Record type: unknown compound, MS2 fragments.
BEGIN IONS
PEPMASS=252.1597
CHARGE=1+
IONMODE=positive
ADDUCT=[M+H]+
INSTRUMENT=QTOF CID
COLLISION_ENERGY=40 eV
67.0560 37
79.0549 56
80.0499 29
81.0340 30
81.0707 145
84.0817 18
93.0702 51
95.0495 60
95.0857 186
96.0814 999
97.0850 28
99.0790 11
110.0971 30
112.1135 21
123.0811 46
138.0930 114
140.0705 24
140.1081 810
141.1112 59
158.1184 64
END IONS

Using [M+H]+, the arithmetic 252.1597 - 1.0073 gives 251.1524 Da for M.
A 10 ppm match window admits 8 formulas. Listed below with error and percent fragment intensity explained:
C14H21NO3 +1.1 ppm, 95%
C8H22N5O2P +5.2 ppm, 82%
C7H18FN7O2 +7.3 ppm, 59%
C12H18FN5 -8.8 ppm, 55%
Note: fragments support C14H21NO3 best. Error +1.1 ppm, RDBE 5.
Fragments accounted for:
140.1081 C8H14NO+, loss of C6H8O2
138.0930 C8H12NO+, loss of C6H10O2
96.0814 C6H10N+, loss of C8H12O3
95.0857 C7H11+, loss of C7H11NO3
81.0707 C6H9+, loss of C8H13NO3
These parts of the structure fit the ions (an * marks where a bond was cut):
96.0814 *CC1CCCN(*)C1
Verdict: C1CC(CCC(=O)O)CN(C(=O)C2CC=CC2)C1 (formula C14H21NO3).
